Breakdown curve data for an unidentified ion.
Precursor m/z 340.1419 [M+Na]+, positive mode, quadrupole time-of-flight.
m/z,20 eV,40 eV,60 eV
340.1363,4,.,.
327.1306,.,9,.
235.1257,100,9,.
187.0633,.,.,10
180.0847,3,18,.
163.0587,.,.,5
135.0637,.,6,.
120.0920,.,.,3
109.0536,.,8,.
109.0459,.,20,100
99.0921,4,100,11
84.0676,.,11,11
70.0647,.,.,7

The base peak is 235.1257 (C13H16FN2O+) when the collision energy is low and 109.0459 (C7H6F+) when it is high.
- Which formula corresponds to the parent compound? C17H20FN3O2
- Elucidated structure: Cc1cc(CN2CCN(C(=O)Cc3ccc(F)cc3)CC2)no1
